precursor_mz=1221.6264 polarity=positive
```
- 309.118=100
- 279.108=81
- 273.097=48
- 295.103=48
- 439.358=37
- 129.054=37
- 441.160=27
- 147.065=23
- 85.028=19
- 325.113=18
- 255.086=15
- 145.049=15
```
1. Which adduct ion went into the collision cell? [M+H]+
2. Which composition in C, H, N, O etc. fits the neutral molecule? C59H96O26
3. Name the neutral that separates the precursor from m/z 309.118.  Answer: C47H76O17
4. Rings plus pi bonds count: 12
5. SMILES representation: CC1OC(OC2C(CO)OC(OCC3OC(OC(=O)C45CCC(C)(C)CC4C4=CCC6C7(C)CCC(OC8OCC(O)C(O)C8OC8OC(CO)C(O)C(O)C8O)C(C)(C)C7CCC6(C)C4(C)CC5)C(O)C(O)C3O)C(O)C2O)C(O)C(O)C1O
6. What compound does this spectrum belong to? Ciwujianoside A1
7. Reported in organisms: Eleutherococcus senticosus, Anemone flaccida, Caulophyllum thalictroides
8. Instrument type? Orbitrap ID-X
9. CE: 15% (normalized)
